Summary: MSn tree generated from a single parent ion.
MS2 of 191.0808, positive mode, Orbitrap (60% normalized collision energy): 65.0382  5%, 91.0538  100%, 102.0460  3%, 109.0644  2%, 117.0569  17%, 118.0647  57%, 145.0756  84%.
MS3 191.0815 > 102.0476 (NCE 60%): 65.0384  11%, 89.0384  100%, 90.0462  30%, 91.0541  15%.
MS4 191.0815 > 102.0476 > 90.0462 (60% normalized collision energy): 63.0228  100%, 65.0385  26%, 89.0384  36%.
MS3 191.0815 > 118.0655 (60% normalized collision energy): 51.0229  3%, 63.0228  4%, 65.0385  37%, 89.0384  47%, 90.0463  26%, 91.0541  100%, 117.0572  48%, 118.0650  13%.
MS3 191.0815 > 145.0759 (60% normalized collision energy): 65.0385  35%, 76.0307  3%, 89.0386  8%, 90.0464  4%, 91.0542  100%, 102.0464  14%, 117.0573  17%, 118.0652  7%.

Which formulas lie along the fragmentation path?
C10H11N2O2+ -(CH2O2)-> C9H9N2+
Precursor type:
[M+H]+
Which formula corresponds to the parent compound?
C10H10N2O2
SMILES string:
Cn1nc(CC(=O)O)c2ccccc21
